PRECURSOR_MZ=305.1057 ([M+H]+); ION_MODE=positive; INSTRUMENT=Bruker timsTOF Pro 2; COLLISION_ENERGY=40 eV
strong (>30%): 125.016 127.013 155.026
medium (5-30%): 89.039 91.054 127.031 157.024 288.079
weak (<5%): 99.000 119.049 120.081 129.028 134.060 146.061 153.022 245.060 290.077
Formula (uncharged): C16H17ClN2O2. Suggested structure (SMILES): COc1ccc(Cl)cc1CNc1ccc(C(N)=O)c(C)c1. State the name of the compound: 4-{[(5-chloro-2-methoxyphenyl)methyl]amino}-2-methylbenzamide.
